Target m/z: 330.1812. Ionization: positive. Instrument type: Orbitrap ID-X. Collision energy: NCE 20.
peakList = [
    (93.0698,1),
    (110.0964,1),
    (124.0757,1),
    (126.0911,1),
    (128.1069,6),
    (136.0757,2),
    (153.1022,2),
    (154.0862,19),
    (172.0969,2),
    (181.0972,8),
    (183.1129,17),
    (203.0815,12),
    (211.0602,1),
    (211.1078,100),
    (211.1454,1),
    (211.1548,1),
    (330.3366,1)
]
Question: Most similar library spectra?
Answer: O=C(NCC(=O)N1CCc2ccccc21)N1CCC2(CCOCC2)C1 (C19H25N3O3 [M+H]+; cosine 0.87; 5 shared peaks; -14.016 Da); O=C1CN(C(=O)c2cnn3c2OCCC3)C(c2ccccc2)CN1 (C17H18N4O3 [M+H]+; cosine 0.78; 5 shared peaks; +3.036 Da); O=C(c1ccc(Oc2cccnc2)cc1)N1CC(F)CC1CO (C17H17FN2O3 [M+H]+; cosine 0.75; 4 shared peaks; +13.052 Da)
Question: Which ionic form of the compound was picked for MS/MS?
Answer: [M+H]+
Question: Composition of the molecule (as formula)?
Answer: C18H23N3O3
Question: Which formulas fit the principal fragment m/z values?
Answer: 211.1078 C10H15N2O3+, 183.1129 C9H15N2O2+, 154.0862 C8H12NO2+
Question: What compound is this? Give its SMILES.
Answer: O=C(NCC(=O)N1CCc2ccccc21)N1CCC2(CCO2)CC1
